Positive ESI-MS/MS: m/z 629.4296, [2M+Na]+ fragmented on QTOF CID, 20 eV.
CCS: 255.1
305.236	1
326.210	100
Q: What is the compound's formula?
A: C19H29NO2
